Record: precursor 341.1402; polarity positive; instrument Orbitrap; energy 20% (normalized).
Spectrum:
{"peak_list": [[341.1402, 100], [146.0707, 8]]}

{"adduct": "[M+H]+", "formula": "C18H17FN4O2", "fragments": "146.0707 C8H8N3+", "smiles": "O=C(COc1ccc(F)cc1)NCCn1cc(-c2ccncc2)cn1"}
